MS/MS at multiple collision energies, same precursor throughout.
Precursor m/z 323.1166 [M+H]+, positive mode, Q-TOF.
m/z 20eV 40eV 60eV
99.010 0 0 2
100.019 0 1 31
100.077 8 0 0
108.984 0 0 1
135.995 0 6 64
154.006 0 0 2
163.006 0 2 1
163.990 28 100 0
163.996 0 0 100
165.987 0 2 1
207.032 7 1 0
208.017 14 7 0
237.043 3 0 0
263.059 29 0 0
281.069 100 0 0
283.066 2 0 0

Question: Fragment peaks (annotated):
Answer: 281.069 C13H14ClN2O3+, 263.059 C13H12ClN2O2+, 208.017 C10H7ClNO2+, 163.990 C8H3ClNO+, 135.995 C7H3ClN+, 100.019 C7H2N+
Question: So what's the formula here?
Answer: C16H19ClN2O3
Question: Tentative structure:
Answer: CC(C)OCC1CN(C(=O)c2cc(C#N)ccc2Cl)CCO1
Question: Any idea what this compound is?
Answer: 4-chloro-3-{2-[(propan-2-yloxy)methyl]morpholine-4-carbonyl}benzonitrile
